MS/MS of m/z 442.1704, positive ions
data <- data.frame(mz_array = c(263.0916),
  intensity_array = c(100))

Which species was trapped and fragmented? [M+NH4]+
Possible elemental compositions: C20H24O10 (-0.9 ppm), C13H27ClF2N4O5S (+1.6 ppm), C11H26F2N6O5S2 (-2.0 ppm); 110 CHNOPSFCl formulas within 5 ppm
Which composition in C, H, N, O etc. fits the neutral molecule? C20H24O10
Assign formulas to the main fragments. 263.0916 C14H15O5+
Structural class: Phenylpropanoids and polyketides > Coumarins and derivatives > Coumarin glycosides
Natural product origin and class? Shikimates and Phenylpropanoids / Coumarins / Furocoumarins
Annotated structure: c1c2c(c(OC3OC(CO)C(O)C(O)C3O)c3oc(=O)ccc13)OC(C(C)(C)O)C2
Identified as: Rutarin
Which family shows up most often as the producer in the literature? Rutaceae
Instrument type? Orbitrap ID-X
CE: NCE 15%
